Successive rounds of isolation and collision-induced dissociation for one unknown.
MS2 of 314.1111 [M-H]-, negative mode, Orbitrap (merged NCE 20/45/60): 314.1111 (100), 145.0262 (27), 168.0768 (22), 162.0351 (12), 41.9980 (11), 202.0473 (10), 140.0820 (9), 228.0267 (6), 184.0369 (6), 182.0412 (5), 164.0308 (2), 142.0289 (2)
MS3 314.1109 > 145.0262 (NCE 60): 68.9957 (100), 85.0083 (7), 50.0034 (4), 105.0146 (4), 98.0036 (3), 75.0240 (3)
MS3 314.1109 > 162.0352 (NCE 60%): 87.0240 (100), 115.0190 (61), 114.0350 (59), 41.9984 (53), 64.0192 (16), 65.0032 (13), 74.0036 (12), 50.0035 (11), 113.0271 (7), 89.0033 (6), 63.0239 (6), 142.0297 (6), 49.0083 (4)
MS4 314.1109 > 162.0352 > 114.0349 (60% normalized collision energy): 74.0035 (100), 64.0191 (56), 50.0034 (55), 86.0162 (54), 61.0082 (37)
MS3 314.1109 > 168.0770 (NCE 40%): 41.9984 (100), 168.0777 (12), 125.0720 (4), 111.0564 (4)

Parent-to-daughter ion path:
C14H15F3N3O2- -(C7H11N3O2)-> C7H4F3-
C14H15F3N3O2- -(C7H5F3)-> C7H10N3O2-
Q: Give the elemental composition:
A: C14H16F3N3O2
Q: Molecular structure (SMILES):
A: O=C(CNC(=O)c1cccc(C(F)(F)F)c1)NC1CCNC1
